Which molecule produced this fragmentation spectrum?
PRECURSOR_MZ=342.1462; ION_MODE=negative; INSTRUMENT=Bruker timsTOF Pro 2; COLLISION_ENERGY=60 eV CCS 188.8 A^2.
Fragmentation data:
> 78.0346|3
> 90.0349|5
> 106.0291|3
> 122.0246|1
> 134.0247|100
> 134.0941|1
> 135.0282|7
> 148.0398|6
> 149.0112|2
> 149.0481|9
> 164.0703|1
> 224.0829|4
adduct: [M-H]-
precursor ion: C18H20N3O4-
fragments: 149.0481 C8H7NO2-; 148.0398 C8H6NO2-; 134.0247 C7H4NO2-
formula: C18H21N3O4
rdbe: 10
smiles: CC1OC(C)Cc2c(C(=O)N3CCOc4cc(OC)ccc43)n[nH]c21
